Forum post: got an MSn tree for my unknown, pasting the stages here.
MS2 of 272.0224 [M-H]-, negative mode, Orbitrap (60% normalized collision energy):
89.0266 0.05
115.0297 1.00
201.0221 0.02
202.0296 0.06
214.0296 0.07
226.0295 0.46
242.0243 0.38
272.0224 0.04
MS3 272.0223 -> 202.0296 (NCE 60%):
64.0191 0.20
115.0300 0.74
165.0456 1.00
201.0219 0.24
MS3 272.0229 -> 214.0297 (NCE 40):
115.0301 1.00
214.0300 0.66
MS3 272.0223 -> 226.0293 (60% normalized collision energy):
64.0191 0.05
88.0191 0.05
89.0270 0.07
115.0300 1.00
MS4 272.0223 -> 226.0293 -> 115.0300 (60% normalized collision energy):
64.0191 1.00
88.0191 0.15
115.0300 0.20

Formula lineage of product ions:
C13H7ClN3O2- -(NO2)-> C13H7ClN2- -(C6H4Cl)-> C7H3N2-
Question: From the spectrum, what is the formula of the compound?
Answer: C13H8ClN3O2
Question: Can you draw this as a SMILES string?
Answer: O=[N+]([O-])c1ccc2nc(-c3ccc(Cl)cc3)[nH]c2c1
